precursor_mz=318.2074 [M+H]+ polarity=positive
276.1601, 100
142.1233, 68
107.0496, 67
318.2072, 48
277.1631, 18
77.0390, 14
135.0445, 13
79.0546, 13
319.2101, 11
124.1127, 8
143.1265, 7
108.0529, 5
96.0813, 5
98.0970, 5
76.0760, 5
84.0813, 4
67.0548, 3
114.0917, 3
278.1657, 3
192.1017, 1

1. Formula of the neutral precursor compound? C19H27NO3
2. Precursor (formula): C19H28NO3+
3. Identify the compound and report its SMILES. CC(C)Oc1ccccc1CC(=O)N1CCCOC2CCCC21
4. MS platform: Bruker timsTOF Pro 2
5. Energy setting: 20/40/60 eV combined
6. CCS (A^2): 177.6
